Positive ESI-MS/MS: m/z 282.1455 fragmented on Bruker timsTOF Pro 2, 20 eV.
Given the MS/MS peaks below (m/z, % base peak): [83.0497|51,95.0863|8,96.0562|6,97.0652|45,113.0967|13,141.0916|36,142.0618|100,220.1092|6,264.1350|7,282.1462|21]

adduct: [M+H]+
formula: C13H19N3O4
rdbe: 6
smiles: CC(C(=O)Nc1ccn(CC(=O)O)n1)C1CCOCC1
